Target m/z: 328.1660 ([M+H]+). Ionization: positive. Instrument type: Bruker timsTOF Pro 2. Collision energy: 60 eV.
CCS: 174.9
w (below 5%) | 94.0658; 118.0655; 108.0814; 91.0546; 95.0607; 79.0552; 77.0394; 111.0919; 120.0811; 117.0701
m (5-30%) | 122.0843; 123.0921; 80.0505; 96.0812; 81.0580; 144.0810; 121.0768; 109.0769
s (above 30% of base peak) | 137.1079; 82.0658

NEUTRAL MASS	327.1583
PRECURSOR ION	C18H22N3O3+
FRAGMENTS	144.0810 C10H10N+; 137.1079 C8H13N2+; 123.0921 C7H11N2+; 122.0843 C7H10N2+; 80.0505 C5H6N+
DIAGNOSTIC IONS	91.0546 = benzyl/tropylium
FORMULA	C18H21N3O3
RDBE	10
GROUPS	carboxylic acid, amide, benzene ring, pyrazole
NAME	1-[2-(1,3,5-trimethyl-1H-pyrazol-4-yl)propanoyl]-2,3-dihydro-1H-indole-3-carboxylic acid
SMILES	Cc1nn(C)c(C)c1C(C)C(=O)N1CC(C(=O)O)c2ccccc21
